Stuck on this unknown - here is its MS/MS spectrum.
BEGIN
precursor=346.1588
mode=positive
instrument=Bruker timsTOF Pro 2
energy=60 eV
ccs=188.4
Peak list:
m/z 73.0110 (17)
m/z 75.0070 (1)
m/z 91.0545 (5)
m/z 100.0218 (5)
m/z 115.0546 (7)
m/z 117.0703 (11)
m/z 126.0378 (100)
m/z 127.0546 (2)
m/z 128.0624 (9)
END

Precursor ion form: [M+H]+. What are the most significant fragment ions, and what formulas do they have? 128.0624 C10H8+, 126.0378 C6H8NS+, 117.0703 C9H9+, 115.0546 C9H7+, 91.0545 C7H7+. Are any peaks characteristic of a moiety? 91.0545 = benzyl/tropylium. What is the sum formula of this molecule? C18H23N3O2S. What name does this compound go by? 3-[1-(4-methyl-1,3-thiazol-2-yl)ethyl]-1-(2-phenyloxan-4-yl)urea. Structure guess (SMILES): C1(NC(=O)NC(C)c2nc(C)cs2)CCOC(c2ccccc2)C1.
